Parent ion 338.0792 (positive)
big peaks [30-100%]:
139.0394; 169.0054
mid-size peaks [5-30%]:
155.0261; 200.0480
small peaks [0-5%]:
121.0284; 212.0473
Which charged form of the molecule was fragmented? [M+H]+. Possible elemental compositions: C16H16ClNO5 (+0.7 ppm), C17H12ClN5O (-3.3 ppm), C9H19Cl2F2N5S (+3.8 ppm); 93 CHNOPSFCl formulas within 10 ppm. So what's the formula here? C16H16ClNO5. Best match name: 5-{[1-(4-chloro-3-methoxyphenyl)-N-methylformamido]methyl}-2-methylfuran-3-carboxylic acid. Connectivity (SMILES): o1c(CN(C)C(=O)c2ccc(Cl)c(OC)c2)cc(C(=O)O)c1C. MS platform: Bruker timsTOF Pro 2. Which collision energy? 20 eV. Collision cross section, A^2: 181.2.
